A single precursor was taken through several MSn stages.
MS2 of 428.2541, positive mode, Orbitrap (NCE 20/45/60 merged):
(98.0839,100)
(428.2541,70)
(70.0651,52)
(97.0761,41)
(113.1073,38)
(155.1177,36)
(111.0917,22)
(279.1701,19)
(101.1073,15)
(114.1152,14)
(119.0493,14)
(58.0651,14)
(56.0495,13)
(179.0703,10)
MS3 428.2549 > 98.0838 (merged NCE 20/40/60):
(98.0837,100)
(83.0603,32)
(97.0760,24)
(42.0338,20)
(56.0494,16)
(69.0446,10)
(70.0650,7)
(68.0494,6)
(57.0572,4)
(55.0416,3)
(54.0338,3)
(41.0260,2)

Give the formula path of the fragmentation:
C24H34N3O4+ -(C19H24NO4)-> C5H10N2+
{"adduct": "[M+H]+", "formula": "C24H33N3O4", "smiles": "C(Oc1ccccc1OC)C(O)CN1CCN(CC(=O)Nc2c(C)cccc2C)CC1", "name": "ranolazine"}
